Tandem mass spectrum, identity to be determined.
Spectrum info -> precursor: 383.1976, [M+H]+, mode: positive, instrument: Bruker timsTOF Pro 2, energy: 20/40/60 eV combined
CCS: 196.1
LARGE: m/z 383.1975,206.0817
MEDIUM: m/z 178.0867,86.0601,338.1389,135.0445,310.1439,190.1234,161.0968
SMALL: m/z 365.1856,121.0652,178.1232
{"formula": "C22H26N2O4", "smiles": "COc1ccccc1C1CCN(C(=O)c2ccccc2OCC(=O)N(C)C)C1", "name": "2-{2-[3-(2-methoxyphenyl)pyrrolidine-1-carbonyl]phenoxy}-N,N-dimethylacetamide"}
